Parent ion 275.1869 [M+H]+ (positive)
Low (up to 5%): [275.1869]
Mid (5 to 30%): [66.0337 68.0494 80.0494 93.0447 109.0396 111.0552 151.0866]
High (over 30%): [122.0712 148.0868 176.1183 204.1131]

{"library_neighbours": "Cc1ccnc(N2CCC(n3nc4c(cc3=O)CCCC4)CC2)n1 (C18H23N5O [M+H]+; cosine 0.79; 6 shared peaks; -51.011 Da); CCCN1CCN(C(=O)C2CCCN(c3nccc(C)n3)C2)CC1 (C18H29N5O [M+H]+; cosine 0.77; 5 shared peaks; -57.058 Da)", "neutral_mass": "274.1794", "candidate_formulas": "C15H22N4O (+1.0 ppm), C15H30S2 (+2.7 ppm), C12H23FN4O2 (-3.2 ppm)", "formula": "C15H22N4O", "fragments": "204.1131 C11H14N3O+; 176.1183 C10H14N3+; 151.0866 C8H11N2O+; 148.0868 C8H10N3+; 122.0712 C6H8N3+; 93.0447 C5H5N2+; 80.0494 C5H6N+; 66.0337 C4H4N+", "rdbe": "7", "smiles": "Cc1ccnc(N2CCC(C(=O)N3CCCC3)CC2)n1", "instrument": "Orbitrap ID-X, MSn scans merged into one pseudo-MS2", "collision_energy": "NCE 20/30/40/60 merged"}
